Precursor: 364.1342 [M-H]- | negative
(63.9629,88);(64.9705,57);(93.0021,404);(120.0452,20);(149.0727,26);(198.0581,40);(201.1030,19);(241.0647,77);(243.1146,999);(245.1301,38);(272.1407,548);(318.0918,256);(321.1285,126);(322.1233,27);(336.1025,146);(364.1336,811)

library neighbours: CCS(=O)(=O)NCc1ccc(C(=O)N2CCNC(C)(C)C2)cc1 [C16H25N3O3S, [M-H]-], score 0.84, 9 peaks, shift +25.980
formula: C17H23N3O4S
fragments: 336.1025 C15H18N3O4S-; 318.0918 C15H16N3O3S-; 272.1407 C15H18N3O2-; 243.1146 C14H15N2O2-; 93.0021 C2H5O2S-
neutral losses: C2H4 (ethylene) to 336.1025
groups: amide, lactam, sulfonamide, benzene ring, pyrrolidine
smiles: CCS(=O)(=O)NCc1ccc(C(=O)N2C3CCC2CC(=O)NC3)cc1
name: N-[(4-{4-oxo-3,9-diazabicyclo[4.2.1]nonane-9-carbonyl}phenyl)methyl]ethane-1-sulfonamide
instrument: Bruker timsTOF Pro 2
collision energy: 40 eV
ccs: 193.6
